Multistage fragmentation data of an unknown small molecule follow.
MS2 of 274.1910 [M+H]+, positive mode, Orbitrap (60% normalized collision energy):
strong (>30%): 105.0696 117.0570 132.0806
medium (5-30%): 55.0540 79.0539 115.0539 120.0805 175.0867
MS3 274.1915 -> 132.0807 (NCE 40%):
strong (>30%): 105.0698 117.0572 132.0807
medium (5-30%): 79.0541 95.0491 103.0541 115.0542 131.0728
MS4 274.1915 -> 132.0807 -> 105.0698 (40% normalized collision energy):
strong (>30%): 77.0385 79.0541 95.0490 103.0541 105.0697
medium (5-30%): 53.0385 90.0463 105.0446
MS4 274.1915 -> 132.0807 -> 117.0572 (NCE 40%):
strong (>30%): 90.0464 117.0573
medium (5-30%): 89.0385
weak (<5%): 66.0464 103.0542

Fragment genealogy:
C16H24N3O+ -(C7H14N2O)-> C9H10N+ -(CHN)-> C8H9+
C16H24N3O+ -(C7H14N2O)-> C9H10N+ -(CH3)-> C8H7N+
Elemental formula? C16H23N3O. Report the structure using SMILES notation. O=C(NCc1ccc2c(c1)CNC2)NC1CCCCC1. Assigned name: 1-cyclohexyl-3-[(2,3-dihydro-1H-isoindol-5-yl)methyl]urea.
